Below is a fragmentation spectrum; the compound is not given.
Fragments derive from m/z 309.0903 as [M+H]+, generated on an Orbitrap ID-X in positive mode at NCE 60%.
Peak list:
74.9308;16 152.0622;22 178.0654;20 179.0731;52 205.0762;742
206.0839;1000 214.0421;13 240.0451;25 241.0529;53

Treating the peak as [M+H]+ leaves a neutral of 309.0903 - 1.0073 = 308.0830 Da.
How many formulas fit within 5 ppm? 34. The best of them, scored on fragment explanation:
C17H13ClN4 +0.5 ppm, 99%
C12H10F2N6O2 -1.0 ppm, 99%
C7H11ClF2N10 +1.8 ppm, 99%
C15H9FN6O +2.7 ppm, 99%
Tie-break: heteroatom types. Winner C17H13ClN4 (+0.5 ppm, RDBE 13); runner-up C12H10F2N6O2 needs more element kinds.
So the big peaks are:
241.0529 C14H10ClN2+, loss of C3H4N2
206.0839 C14H10N2+, loss of C3H4ClN2
205.0762 C14H9N2+, loss of C3H5ClN2
Here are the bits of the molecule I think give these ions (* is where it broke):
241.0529 *C(c1cccc(Cl)c1)c1ccc2nc[nH]c2c1
206.0839 *c1cccc(C(*)c2ccc3nc[nH]c3c2)c1
205.0762 *c1cccc(C(*)c2ccc3nc[nH]c3c2)c1
On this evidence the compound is Liarozole (C17H13ClN4), SMILES Clc1cccc(C(c2ccc3nc[nH]c3c2)n2ccnc2)c1.
